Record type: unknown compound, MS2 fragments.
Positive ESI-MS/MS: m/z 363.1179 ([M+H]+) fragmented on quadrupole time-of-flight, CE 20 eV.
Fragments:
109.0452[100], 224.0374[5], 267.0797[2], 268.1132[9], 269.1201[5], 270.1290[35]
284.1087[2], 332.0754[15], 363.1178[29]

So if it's [M+H]+, the molecule itself is 363.1179 - 1.0073 = 362.1106 Da.
Searched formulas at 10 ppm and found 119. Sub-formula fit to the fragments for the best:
C8H15ClF4N10 +0.1 ppm, 100%
C18H17ClF2N4 -1.0 ppm, 100%
C18H19FN2O3S +1.6 ppm, 100%
Coverage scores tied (C18H19FN2O3S, C8H15ClF4N10); formula set to C18H19FN2O3S (+1.6 ppm, RDBE 10).
Identify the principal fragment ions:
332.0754 C17H15FNO3S+, loss of methylamine (CH5N)
224.0374 C10H10NO3S+, loss of C8H10FN
109.0452 C7H6F+, loss of C11H14N2O3S; fluorobenzyl
Fragment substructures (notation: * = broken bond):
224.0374 *S(=O)(=O)c1ccc(N2CCCC2=O)cc1
109.0452 *Cc1ccccc1F
The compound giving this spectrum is N-[(2-fluorophenyl)methyl]-N-methyl-4-(2-oxopyrrolidin-1-yl)benzene-1-sulfonamide, C18H19FN2O3S, SMILES CN(Cc1ccccc1F)S(=O)(=O)c1ccc(N2CCCC2=O)cc1.
